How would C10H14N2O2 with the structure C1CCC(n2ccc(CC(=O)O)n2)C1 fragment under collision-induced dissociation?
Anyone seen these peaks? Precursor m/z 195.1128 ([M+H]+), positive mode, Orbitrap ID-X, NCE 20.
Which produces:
- (69.070; 7)
- (81.044; 26)
- (99.055; 3)
- (127.050; 44)
- (149.107; 100)
- (195.113; 48)
